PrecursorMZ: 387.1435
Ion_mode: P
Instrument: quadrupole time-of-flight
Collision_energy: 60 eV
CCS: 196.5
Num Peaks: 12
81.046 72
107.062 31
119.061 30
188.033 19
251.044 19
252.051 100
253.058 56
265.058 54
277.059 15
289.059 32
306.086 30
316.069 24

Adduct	[M+H]+
Formula	C20H17F3N4O
Smiles	O=c1c2ccc(C(F)(F)F)cc2nc2n1CCC2=Cc1ccnn1C1CCC1
